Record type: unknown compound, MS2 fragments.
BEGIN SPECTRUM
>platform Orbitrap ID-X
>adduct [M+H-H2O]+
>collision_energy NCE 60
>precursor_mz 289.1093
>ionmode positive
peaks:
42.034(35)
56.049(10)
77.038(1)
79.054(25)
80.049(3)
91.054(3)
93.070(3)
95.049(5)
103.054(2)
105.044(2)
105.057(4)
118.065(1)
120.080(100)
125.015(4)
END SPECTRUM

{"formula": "C16H19ClN2O2", "smiles": "Cn1cccc1C(O)CCNC(=O)Cc1ccccc1Cl"}
